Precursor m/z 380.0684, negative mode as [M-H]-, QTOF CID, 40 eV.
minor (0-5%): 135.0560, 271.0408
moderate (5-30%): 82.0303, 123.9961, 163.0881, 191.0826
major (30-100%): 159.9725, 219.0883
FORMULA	C16H17Cl2N5O2
FRAGMENTS	219.0883 C10H11N4O2-, 159.9725 C6H4Cl2N-, 82.0303 C4H4NO-
SMILES	Cc1n[nH]nc1C(=O)N1CCCCC1C(=O)Nc1ccc(Cl)cc1Cl
